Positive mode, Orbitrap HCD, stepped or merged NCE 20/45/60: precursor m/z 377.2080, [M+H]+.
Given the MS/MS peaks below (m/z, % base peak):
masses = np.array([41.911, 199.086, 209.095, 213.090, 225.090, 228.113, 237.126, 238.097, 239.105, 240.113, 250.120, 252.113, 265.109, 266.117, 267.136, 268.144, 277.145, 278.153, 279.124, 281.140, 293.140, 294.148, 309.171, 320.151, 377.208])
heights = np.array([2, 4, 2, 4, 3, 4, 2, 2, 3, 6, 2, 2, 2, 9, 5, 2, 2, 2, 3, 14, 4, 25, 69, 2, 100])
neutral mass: 376.2012
precursor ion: C21H25N6O+
fragments: 309.171 C18H21N4O+; 294.148 C17H18N4O+; 293.140 C17H17N4O+; 281.140 C16H17N4O+; 279.124 C16H15N4O+; 267.136 C14H15N6+; 266.117 C15H14N4O+; 240.113 C14H14N3O+
formula: C21H24N6O
rdbe: 13
groups: methoxy; aniline nitrogen; benzene ring; imidazole; pyrazole; pyrimidine
smiles: COc1ccccc1-c1c(C)nn2c(NCCCn3ccnc3)cc(C)nc12
